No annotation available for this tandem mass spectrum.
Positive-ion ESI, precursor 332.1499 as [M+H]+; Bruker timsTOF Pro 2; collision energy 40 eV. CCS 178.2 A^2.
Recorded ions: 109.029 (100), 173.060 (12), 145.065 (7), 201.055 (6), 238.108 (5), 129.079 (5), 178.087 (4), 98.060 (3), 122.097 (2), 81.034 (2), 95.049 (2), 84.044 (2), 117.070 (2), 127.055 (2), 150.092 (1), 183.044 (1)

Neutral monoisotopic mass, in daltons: 331.1420
Write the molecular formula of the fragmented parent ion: C18H22NO5+
Loss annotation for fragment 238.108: C6H6O
Which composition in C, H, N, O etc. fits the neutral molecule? C18H21NO5
Notes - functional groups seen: amide; methoxy; benzene ring; morpholine; furan
Identify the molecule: 2-(methoxymethyl)-4-[3-(phenoxymethyl)furan-2-carbonyl]morpholine
Top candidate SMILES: C1(COC)CN(C(=O)c2occc2COc2ccccc2)CCO1
